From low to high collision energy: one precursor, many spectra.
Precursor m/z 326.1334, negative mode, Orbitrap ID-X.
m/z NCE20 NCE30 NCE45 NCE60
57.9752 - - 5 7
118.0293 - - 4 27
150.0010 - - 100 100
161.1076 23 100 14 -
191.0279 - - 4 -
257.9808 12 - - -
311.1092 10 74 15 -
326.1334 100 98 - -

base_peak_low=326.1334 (C18H20N3OS-); base_peak_high=150.0010 (C7H4NOS-)
Question: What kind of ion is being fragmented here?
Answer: [M-H]-
Question: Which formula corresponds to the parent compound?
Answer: C18H21N3OS
Question: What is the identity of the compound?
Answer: N-(4-methoxyphenyl)-4-phenylpiperazine-1-carbothioamide
Question: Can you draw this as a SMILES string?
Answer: COc1ccc(NC(=S)N2CCN(c3ccccc3)CC2)cc1
